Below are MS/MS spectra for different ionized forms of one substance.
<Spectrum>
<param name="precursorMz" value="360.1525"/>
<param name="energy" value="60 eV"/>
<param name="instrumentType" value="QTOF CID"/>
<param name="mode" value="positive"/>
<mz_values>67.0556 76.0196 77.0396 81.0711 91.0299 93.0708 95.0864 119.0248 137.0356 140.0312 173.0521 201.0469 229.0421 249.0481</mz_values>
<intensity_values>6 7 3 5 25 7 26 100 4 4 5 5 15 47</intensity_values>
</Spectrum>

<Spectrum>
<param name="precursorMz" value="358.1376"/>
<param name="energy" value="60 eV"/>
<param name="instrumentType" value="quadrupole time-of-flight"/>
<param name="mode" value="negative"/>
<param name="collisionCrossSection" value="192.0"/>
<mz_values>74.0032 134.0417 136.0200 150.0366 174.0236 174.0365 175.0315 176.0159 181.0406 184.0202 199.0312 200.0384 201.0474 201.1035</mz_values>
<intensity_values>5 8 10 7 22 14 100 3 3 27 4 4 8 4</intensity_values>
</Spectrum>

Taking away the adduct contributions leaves 359.1452 from 360.1525 as [M+H]+, 359.1449 from 358.1376 as [M-H]-.
1. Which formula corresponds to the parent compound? C19H19F2N3O2
2. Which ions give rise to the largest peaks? from the [M+H]+ precursor, 249.0481 C12H7F2N2O2+, 229.0421 C12H6FN2O2+, 95.0864 C7H11+, 81.0711 C6H9+, 67.0556 C5H7+
3. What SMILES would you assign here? O=C(Nc1ccnc(Oc2ccc(F)cc2F)c1)N1CCC2CCCC21
